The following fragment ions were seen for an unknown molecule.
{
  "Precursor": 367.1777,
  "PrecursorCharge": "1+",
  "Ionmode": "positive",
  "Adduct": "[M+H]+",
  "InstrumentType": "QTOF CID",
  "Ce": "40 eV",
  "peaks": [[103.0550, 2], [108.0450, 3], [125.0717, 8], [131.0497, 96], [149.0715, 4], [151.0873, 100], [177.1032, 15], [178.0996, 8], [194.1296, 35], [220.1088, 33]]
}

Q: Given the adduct [M+H]+, what is the neutral mass? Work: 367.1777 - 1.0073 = 366.1704 Da.
Formula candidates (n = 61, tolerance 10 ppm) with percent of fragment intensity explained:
C17H23FN4O4 +0.2 ppm, 100%
C13H22N10OS +1.5 ppm, 100%
C20H22N4O3 +3.4 ppm, 100%
Tie-break: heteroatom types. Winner C20H22N4O3 (+3.4 ppm, RDBE 12); runner-up C17H23FN4O4 needs more element kinds.
Formulas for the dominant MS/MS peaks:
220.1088 C11H14N3O2+, loss of C9H9NO
194.1296 C10H16N3O+, loss of C10H7NO2
177.1032 C10H13N2O+, loss of C10H10N2O2
151.0873 C8H11N2O+, loss of C12H12N2O2
131.0497 C9H7O+, loss of C11H16N4O2
Putative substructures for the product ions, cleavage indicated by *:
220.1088 *C(=O)N1CCN(c2cc(OC)ccn2)CC1
194.1296 *N1CCN(c2cc(OC)ccn2)CC1
177.1032 *CCN(CC*)c1cc(OC)ccn1
131.0497 *Cc1cc2ccccc2o1
Everything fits COc1ccnc(N2CCN(C(=O)NCc3cc4ccccc4o3)CC2)c1, a C20H22N4O3 molecule.
